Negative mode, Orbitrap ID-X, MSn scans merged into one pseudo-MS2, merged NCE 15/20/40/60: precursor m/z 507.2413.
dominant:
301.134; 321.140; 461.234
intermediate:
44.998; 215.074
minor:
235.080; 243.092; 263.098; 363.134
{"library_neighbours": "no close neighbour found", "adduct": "[M+HCOO]-", "neutral_mass": "462.2431", "formula": "C27H31FN4O2", "neutral_losses": "CH2O2 (formic acid from the adduct) to 461.234", "rdbe": "14", "smiles": "O=C(NCCN1CCCC1)c1cc(-c2ccc(CN3CCOCC3)cc2)nc2ccc(F)cc12"}
